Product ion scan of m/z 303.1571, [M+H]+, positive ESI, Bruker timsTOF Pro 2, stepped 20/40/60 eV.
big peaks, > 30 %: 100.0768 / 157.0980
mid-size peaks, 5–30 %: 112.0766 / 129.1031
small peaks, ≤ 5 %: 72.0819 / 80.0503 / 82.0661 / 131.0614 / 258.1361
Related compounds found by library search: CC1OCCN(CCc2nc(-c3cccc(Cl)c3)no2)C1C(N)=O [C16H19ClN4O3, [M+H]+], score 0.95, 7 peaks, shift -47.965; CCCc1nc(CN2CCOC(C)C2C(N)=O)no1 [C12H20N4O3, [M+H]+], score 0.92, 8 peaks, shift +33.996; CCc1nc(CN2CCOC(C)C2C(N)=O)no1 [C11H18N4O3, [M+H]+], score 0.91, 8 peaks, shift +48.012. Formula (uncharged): C14H18N6O2. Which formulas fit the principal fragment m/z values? 157.0980 C7H13N2O2+; 129.1031 C6H13N2O+; 112.0766 C6H10NO+; 100.0768 C5H10NO+; 82.0661 C5H8N+. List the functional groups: amide; tertiary amine; benzene ring; morpholine. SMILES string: c1(CN2CCOC(C)C2C(N)=O)nnnn1-c1ccccc1. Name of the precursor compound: (2R,3S)-2-methyl-4-[(1-phenyl-1H-1,2,3,4-tetrazol-5-yl)methyl]morpholine-3-carboxamide.
